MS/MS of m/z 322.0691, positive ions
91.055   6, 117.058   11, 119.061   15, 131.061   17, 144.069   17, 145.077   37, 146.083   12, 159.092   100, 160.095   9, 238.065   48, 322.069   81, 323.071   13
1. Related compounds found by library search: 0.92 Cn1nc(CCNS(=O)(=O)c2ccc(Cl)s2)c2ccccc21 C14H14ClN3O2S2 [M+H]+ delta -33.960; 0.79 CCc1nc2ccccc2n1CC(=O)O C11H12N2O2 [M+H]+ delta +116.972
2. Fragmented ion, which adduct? [M+H]+
3. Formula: C14H15N3O2S2
4. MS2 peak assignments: 238.065 C10H12N3O2S+, 159.092 C10H11N2+, 145.077 C9H9N2+, 144.069 C9H8N2+, 131.061 C8H7N2+
5. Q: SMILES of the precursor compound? c12ccccc1n(C)nc2CCNS(=O)(=O)c1cccs1
6. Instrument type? Bruker timsTOF Pro 2
7. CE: stepped 20/40/60 eV
8. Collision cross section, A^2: 168.2
